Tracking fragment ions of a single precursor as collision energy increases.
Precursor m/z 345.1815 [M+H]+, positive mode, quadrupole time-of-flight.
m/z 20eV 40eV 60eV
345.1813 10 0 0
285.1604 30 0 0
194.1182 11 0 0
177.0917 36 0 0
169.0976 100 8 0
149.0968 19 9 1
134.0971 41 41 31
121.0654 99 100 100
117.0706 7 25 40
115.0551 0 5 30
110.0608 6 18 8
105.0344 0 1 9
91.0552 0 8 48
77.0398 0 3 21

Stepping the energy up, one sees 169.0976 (C8H13N2O2+) lose its lead to 121.0654 (C8H9O+).
Q: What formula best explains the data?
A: C19H24N2O4
Q: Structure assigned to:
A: methyl 2-[3-(3,5-dimethyl-1,2-oxazol-4-yl)propanamido]-2-phenylbutanoate
Q: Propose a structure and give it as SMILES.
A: o1nc(C)c(CCC(=O)NC(CC)(C(=O)OC)c2ccccc2)c1C
